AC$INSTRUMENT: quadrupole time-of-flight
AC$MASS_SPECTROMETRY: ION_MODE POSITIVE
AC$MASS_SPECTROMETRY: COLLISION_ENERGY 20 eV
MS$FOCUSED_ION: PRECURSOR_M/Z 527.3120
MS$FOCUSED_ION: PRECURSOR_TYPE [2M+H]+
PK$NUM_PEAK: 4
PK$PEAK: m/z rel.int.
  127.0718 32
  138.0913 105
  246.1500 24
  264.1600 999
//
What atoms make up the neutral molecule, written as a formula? C15H21NO3. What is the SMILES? c1c(O)cccc1CCNC(=O)CC1CCOCC1.
